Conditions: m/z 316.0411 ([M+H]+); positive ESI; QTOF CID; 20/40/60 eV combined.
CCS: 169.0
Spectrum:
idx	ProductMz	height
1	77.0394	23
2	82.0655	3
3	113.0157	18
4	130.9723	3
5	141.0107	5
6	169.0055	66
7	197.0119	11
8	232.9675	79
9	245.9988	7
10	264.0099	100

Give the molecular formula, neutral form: C13H14ClNO4S. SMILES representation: CC#CCN(C)S(=O)(=O)c1cc(Cl)c(C)c(C(=O)O)c1.
